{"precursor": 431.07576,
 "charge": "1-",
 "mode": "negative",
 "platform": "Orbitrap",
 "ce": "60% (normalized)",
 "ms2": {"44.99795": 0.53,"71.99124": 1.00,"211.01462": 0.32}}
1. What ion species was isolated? [M+Cl]-
2. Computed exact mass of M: 396.1068
3. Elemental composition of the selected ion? C17H18ClF2N4O3S-
4. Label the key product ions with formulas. 211.01462 C9H5F2N2S-
5. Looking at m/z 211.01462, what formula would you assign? C9H5F2N2S-
6. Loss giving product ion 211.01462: C8H13ClN2O3
7. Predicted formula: C17H18F2N4O3S
8. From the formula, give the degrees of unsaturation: 10
9. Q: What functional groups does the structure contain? amide; methoxy; tertiary amine; benzene ring; pyrrolidine; thiazole; aryl fluoride
10. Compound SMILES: COC1CC(C(N)=O)N(CC(=O)Nc2nc(-c3ccc(F)c(F)c3)cs2)C1
